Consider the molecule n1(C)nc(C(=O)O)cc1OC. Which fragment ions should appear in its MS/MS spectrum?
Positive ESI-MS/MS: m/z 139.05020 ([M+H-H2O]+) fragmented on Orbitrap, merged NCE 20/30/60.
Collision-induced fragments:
42.03363 [15] 53.01313 [27] 81.04443 [15] [C4H5N2+] 86.00318 [26] 96.03148 [26] [C4H4N2O+] 124.02650 [57] [C5H4N2O2+] 139.05005 [100] [C6H7N2O2+].
